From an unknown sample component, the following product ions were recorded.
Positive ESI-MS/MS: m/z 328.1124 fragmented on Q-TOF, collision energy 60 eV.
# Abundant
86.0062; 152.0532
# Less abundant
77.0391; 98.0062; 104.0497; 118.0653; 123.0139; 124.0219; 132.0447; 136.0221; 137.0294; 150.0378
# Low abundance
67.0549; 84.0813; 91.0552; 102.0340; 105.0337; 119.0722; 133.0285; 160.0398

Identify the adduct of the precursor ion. [M+H]+. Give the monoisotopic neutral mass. 327.1041. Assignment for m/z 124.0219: C6H6NS+. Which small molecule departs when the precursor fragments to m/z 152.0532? C9H8N2O2. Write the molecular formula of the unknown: C17H17N3O2S. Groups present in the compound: amide, benzene ring, thiazole. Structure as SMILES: O=C(Cc1noc2ccccc12)NC1(c2nccs2)CCCC1.
